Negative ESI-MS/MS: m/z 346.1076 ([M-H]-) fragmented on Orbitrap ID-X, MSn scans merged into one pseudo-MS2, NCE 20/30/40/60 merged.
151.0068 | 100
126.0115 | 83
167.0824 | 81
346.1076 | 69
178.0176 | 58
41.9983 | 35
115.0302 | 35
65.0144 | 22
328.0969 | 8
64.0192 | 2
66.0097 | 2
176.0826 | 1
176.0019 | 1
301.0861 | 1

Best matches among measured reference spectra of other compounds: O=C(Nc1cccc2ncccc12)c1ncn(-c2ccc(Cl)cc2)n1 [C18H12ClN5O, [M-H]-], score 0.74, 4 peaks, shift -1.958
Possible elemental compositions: C16H18ClN5O2 (-0.1 ppm), C15H22ClNO6 (+3.8 ppm), C10H18F4N5O2P (+4.2 ppm), C12H24F2NO4PS (+4.9 ppm); 38 CHNOPSFCl formulas within 5 ppm
What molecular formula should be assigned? C16H18ClN5O2
Determine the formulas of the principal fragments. 328.0969 C16H15ClN5O-; 178.0176 C8H5ClN3-; 167.0824 C8H11N2O2-; 65.0144 C3HN2-; 41.9983 CNO-
Losses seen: H2O (water) to 328.0969
Are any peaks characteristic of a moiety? 41.9983 = cyanate
Proposed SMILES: NC(=O)C1(NC(=O)c2cnn(-c3ccc(Cl)cc3)n2)CCCCC1
